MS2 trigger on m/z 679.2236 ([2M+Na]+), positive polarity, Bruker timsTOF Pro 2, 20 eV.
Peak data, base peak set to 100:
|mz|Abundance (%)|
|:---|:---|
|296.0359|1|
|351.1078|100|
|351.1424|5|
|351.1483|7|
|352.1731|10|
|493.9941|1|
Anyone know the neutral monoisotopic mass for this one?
328.1169
So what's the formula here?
C14H18F2N4OS
Rings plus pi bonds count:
7
